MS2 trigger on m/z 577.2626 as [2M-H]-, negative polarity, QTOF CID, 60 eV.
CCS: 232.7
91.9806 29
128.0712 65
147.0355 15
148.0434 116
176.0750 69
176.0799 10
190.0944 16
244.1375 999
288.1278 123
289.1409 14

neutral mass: 289.1348
formula: C13H23NO4S
precursor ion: C26H45N2O8S2-
fragments: 288.1278 C13H22NO4S-; 244.1375 C12H22NO2S-; 176.0750 C7H14NO2S-; 148.0434 C5H10NO2S-; 128.0712 C6H10NO2-
smiles: CC1CN(S(=O)(=O)CC2CCCCC2)CC1C(=O)O
